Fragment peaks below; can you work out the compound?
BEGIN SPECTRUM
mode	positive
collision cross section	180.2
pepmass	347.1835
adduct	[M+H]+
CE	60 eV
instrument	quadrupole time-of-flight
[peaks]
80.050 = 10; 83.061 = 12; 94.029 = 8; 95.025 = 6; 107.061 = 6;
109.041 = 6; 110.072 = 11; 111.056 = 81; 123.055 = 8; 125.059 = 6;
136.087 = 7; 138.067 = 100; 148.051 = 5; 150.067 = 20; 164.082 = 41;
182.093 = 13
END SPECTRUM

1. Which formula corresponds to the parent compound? C16H22N6O3
2. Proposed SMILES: CCOc1cc(N2CCOC(CNc3nccn(C)c3=O)C2)ncn1
